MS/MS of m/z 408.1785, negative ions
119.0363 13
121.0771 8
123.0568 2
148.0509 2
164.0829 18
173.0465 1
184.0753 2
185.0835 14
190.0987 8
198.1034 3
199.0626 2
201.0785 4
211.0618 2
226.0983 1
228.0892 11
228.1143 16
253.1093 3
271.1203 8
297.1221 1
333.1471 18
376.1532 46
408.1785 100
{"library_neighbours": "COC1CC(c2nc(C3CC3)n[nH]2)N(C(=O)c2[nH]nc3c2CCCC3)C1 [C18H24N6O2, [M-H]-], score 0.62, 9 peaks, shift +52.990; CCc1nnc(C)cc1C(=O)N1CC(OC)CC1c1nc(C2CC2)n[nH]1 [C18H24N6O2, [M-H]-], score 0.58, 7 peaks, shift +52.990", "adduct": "[M-H]-", "candidate_formulas": "C20H23N7O3 (-1.1 ppm), C17H32FN3O3S2 (-2.8 ppm), C17H33ClN3O4P (-9.6 ppm); 104 CHNOPSFCl formulas within 10 ppm", "formula": "C20H23N7O3", "fragments": "376.1532 C19H18N7O2-, 228.1143 C13H14N3O-, 228.0892 C11H10N5O-, 190.0987 C10H12N3O-, 185.0835 C10H9N4-, 164.0829 C8H10N3O-, 121.0771 C7H9N2-, 119.0363 C5H3N4-", "rdbe": "13", "groups": "amide, methoxy, piperidine, pyrazole", "smiles": "O(C)C1(c2nc(-c3cnccn3)no2)CCN(C(=O)c2[nH]nc3c2CCCC3)CC1", "instrument": "Bruker timsTOF Pro 2", "collision_energy": "stepped 20/40/60 eV", "ccs": "210.6"}
